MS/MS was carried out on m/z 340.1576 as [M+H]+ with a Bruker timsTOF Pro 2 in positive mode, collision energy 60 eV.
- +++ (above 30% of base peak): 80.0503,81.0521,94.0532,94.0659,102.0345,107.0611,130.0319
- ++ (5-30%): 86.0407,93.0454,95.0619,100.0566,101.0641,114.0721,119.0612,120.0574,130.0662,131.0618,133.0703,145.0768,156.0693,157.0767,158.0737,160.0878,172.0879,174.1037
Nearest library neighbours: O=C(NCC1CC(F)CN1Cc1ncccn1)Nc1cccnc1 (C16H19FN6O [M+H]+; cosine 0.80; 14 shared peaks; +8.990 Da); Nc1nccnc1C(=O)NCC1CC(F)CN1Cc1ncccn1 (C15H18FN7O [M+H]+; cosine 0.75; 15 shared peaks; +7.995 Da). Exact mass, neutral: 339.1495. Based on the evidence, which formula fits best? C18H18FN5O. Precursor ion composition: C18H19FN5O+. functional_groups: amide; tertiary amine; nitrile; benzene ring; pyrrolidine; pyrimidine. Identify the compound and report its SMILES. N#Cc1ccc(C(=O)NCC2CC(F)CN2Cc2ncccn2)cc1.
